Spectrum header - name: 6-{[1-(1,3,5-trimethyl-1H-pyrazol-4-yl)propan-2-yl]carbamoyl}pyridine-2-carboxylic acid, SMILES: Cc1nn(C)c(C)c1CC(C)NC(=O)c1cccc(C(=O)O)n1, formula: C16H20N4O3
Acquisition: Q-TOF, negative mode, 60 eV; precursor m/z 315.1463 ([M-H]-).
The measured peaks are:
78.0346 999 C5H4N-
93.0534 144
120.0459 77
132.0456 83 C8H6NO-
